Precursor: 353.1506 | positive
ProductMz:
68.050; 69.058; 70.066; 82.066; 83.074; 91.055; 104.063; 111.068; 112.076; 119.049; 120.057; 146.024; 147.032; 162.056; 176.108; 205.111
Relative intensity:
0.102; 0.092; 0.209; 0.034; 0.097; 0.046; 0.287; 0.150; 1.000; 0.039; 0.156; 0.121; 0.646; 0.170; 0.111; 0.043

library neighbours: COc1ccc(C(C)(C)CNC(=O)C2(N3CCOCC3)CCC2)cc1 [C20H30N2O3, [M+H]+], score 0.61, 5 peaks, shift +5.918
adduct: [M+H]+
candidate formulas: C20H20N2O4 (+2.9 ppm), C15H20F4N2O3 (+6.6 ppm), C25H20O2 (-8.5 ppm); 73 CHNOPSFCl formulas within 10 ppm
formula: C20H20N2O4
fragments: 147.032 C8H5NO2+, 112.076 C6H10NO+, 104.063 C8H8+
diagnostic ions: 70.066 = pyrrolinium (proline/pyrrolidine immonium)
name: 3-methoxy-4-[2-oxo-2-(3-phenoxypyrrolidin-1-yl)ethoxy]benzonitrile
smiles: COc1cc(C#N)ccc1OCC(=O)N1CCC(Oc2ccccc2)C1
instrument: Bruker timsTOF Pro 2
collision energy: 40 eV
ccs: 190.8
